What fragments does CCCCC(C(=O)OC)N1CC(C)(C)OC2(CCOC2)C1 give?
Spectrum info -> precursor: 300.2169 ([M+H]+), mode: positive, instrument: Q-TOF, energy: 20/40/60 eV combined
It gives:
medium, 5 to 30%: 84.082 140.144 171.126 200.165 212.165 214.181 282.207 | large, over 30%: 300.218
